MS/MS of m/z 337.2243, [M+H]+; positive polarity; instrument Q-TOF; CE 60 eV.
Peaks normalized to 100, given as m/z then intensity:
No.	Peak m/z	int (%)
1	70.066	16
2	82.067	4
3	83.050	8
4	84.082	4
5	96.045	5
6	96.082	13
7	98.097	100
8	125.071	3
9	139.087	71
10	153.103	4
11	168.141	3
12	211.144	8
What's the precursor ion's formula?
C17H29N4O3+
MS2 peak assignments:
211.144 C11H19N2O2+; 139.087 C7H11N2O+; 98.097 C6H12N+; 96.082 C6H10N+; 96.045 C5H6NO+; 84.082 C5H10N+; 83.050 C5H7O+; 70.066 C4H8N+
Which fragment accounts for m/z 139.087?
C7H11N2O+
Candidate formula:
C17H28N4O3
Structural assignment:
CCc1onc(C)c1NC(=O)NC1CCN(CC2CCOC2)CC1
